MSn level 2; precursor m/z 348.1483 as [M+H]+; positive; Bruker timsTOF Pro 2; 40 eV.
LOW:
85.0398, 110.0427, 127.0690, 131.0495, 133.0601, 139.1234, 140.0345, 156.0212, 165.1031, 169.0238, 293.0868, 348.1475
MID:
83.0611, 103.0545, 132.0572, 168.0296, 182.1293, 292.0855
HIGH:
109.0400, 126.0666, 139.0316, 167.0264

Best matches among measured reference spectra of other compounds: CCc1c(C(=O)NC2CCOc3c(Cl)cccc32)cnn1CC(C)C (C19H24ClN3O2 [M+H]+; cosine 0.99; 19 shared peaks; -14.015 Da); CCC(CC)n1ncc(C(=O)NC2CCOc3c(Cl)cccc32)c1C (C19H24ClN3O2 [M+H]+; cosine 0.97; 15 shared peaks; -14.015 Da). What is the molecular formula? C18H22ClN3O2. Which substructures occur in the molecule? amide; benzene ring; pyrazole; aryl chloride. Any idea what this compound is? N-(8-chloro-3,4-dihydro-2H-1-benzopyran-4-yl)-5-methyl-1-(2-methylpropyl)-1H-pyrazole-4-carboxamide. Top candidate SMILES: Cc1c(C(=O)NC2CCOc3c(Cl)cccc32)cnn1CC(C)C.
